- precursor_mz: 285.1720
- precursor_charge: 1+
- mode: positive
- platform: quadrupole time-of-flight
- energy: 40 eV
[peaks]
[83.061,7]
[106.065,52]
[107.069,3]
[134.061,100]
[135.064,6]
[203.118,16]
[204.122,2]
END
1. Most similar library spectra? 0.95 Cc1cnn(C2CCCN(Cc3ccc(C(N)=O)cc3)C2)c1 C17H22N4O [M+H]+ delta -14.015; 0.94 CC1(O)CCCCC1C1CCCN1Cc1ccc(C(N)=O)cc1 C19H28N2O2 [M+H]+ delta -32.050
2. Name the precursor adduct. [M+H]+
3. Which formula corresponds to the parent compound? C16H20N4O
4. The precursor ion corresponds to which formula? C16H21N4O+
5. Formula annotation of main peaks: 203.118 C12H15N2O+, 134.061 C8H8NO+, 106.065 C7H8N+
6. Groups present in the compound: amide; tertiary amine; benzene ring; pyrrolidine; imidazole
7. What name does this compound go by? 4-{[2-(1-methyl-1H-imidazol-2-yl)pyrrolidin-1-yl]methyl}benzamide
8. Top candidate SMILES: Cn1ccnc1C1CCCN1Cc1ccc(C(N)=O)cc1
